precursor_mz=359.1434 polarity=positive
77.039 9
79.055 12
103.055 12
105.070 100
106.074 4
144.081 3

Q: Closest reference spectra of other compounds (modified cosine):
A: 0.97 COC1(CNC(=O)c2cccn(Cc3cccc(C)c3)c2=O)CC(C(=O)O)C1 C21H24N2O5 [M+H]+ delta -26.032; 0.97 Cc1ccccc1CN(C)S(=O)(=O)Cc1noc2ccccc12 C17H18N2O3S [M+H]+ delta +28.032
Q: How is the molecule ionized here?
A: [M+H]+
Q: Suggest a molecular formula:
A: C19H22N2O3S
Q: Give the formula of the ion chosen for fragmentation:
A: C19H23N2O3S+
Q: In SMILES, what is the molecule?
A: Cc1ccc(CN(C)S(=O)(=O)c2ccc(N3CCCC3=O)cc2)cc1
Q: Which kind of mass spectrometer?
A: Bruker timsTOF Pro 2
Q: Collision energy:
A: 60 eV
Q: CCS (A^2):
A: 266.5
